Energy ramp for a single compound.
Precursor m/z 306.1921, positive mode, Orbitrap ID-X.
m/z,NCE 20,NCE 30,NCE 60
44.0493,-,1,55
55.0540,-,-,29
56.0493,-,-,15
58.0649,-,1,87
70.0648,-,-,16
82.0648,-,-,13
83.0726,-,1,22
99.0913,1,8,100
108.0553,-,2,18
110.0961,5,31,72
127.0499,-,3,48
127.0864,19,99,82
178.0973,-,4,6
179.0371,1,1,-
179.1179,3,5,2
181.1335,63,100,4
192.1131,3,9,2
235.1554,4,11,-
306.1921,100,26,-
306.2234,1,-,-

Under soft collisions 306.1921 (C15H24N5O2+) leads; under hard collisions 99.0913 (C5H11N2+) leads.
Question: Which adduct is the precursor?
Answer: [M+H]+
Question: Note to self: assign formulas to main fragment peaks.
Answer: 235.1554 C12H19N4O+; 181.1335 C10H17N2O+; 127.0864 C6H11N2O+; 110.0961 C7H12N+; 108.0553 C5H6N3+; 99.0913 C5H11N2+; 83.0726 C5H9N+; 82.0648 C5H8N+
Question: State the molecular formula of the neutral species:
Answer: C15H23N5O2
Question: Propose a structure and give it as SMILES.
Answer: CN1CCC(N2CCC(NC(=O)c3cn(C)cn3)CC2)C1=O
